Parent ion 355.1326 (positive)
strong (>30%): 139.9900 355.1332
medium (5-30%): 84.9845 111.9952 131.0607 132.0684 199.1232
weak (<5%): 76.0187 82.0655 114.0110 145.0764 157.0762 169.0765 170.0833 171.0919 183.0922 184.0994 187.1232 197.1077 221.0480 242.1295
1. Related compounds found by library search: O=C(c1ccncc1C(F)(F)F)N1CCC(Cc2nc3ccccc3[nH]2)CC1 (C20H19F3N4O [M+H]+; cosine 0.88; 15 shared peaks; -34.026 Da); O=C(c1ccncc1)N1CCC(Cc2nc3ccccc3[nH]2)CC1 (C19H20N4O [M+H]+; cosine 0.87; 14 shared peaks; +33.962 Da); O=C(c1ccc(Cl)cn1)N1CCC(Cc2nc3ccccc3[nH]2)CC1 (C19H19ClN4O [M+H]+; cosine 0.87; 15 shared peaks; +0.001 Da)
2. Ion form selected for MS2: [M+H]+
3. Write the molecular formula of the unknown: C19H19ClN4O
4. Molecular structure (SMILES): O=C(c1ccncc1Cl)N1CCC(Cc2nc3ccccc3[nH]2)CC1
5. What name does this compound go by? 2-{[1-(3-chloropyridine-4-carbonyl)piperidin-4-yl]methyl}-1H-1,3-benzodiazole
6. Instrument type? Bruker timsTOF Pro 2
7. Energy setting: stepped 20/40/60 eV
8. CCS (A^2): 182.1
